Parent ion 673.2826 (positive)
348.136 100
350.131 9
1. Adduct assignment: [2M+Na]+
2. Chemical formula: C15H23N3O3S
3. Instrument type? Bruker timsTOF Pro 2
4. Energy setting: 40 eV
5. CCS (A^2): 261.3
